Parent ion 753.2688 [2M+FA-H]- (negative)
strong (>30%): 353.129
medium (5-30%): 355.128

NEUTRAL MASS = 354.1362
FORMULA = C15H22N4O4S
FRAGMENTS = 353.129 C15H21N4O4S-
INSTRUMENT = Bruker timsTOF Pro 2
COLLISION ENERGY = 40 eV
CCS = 255.0
